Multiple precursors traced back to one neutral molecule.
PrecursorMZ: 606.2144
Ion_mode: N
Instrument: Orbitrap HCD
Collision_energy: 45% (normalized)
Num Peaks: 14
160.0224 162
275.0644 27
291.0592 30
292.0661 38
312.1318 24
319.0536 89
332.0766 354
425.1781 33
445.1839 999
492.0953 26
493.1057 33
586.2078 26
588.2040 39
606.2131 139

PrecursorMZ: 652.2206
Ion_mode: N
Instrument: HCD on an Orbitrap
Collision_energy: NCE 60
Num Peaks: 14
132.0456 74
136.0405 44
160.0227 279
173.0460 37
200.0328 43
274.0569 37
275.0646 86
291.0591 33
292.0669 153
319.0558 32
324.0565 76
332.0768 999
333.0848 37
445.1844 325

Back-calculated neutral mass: 607.2217 from 606.2144 as [M-H]-, 607.2224 from 652.2206 as [M+HCOO]-.
formula	C32H32F3N5O2S
fragments	from the [M+HCOO]- precursor, 275.0646 C17H11N2S-, 200.0328 C9H5F3NO-, 132.0456 C8H6NO-
smiles	CCN1CCN(Cc2ccc(NC(=O)c3ccc(C)c(NC(=O)c4cncc(-c5cccs5)c4)c3)cc2C(F)(F)F)CC1
name	ALW-II-41-27
